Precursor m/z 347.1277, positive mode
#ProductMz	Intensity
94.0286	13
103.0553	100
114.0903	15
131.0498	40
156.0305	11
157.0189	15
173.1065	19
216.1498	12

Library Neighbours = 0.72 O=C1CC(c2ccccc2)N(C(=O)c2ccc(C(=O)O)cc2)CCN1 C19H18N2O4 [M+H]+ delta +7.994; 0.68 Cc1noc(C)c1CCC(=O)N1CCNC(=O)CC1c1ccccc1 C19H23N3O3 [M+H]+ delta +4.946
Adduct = [M+H]+
Formula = C17H19ClN4O2
Precursor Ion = C17H20ClN4O2+
Smiles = Cc1c(Cl)c(C(=O)N2CCNC(=O)CC2c2ccccc2)nn1C
Instrument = Bruker timsTOF Pro 2
Collision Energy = 60 eV
Ccs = 188.9
